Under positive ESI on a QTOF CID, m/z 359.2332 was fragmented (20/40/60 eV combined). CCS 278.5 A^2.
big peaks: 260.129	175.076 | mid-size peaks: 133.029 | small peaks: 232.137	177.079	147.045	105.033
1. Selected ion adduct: [M+H]+
2. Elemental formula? C21H30N2O3
3. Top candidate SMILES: CCN(CC(=O)N1CCCCCC1)C(=O)c1cccc2c1OCC2(C)C
4. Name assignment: N-[2-(azepan-1-yl)-2-oxoethyl]-N-ethyl-3,3-dimethyl-2,3-dihydro-1-benzofuran-7-carboxamide
